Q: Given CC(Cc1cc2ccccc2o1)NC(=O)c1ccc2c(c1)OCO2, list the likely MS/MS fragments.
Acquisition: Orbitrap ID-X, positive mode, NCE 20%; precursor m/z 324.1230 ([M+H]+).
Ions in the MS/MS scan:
strong (>30%): 149.023 [C8H5O3+] 159.080 [C11H11O+] 166.050 [C8H8NO3+]
medium (5-30%): 192.066 [C10H10NO3+] 324.122 [C19H18NO4+]
weak (<5%): 117.070 [C9H9+] 123.044 [C7H7O2+] 306.110
